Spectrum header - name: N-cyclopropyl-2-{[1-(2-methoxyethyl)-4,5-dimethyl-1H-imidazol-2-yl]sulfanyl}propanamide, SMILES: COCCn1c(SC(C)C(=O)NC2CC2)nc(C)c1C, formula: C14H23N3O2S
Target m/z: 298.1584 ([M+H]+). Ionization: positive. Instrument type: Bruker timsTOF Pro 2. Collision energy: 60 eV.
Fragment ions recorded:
94.0657 = 15 C6H8N+; 95.0614 = 59 C5H7N2+; 97.0763 = 11 C5H9N2+; 109.0764 = 12 C6H9N2+; 113.0173 = 14; 121.0765 = 14 C7H9N2+; 123.0923 = 8 C7H11N2+; 127.0332 = 80 C5H7N2S+;
128.0406 = 100 C5H8N2S+; 153.0489 = 38 C7H9N2S+; 155.0645 = 38 C7H11N2S+; 181.0800 = 7 C9H13N2S+
Collision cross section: 171.1
